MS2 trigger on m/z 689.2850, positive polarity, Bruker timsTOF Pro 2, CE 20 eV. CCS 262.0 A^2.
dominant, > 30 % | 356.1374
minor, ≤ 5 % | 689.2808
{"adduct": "[2M+Na]+", "formula": "C20H19N3O2", "precursor_ion": "C40H38N6NaO4+", "fragments": "356.1374 C20H19N3NaO2+"}
